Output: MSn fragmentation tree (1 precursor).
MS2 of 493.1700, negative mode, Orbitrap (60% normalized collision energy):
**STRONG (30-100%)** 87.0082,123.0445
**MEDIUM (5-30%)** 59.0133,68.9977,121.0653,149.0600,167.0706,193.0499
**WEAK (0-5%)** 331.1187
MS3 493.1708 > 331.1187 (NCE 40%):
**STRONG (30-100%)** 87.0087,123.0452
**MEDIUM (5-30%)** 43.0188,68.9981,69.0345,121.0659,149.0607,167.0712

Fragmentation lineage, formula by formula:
C24H29O11- -(C6H10O5)-> C18H19O6-
- PRECURSOR_TYPE: [M-H]-
- Formula: C24H30O11
- Likely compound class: Lipids and lipid-like molecules > Prenol lipids
- Please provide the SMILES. CC1C(=O)CC2C(C(=O)OCCc3ccc(O)cc3)=COC(OC3OC(CO)C(O)C(O)C3O)C12
- What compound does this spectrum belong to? Syringopicroside
- Known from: Syringa reticulata
